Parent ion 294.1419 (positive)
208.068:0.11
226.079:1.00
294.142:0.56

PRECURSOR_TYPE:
[M+H]+
Provide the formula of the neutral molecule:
C15H17F2N3O
Equivalents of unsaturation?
8
SMILES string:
OCCN(c1cnc2cc(F)c(F)cc2n1)C1CCCC1
Best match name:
2-[cyclopentyl(6,7-difluoroquinoxalin-2-yl)amino]ethan-1-ol
Which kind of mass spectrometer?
Bruker timsTOF Pro 2
Collision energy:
20 eV
Collision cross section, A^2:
164.6
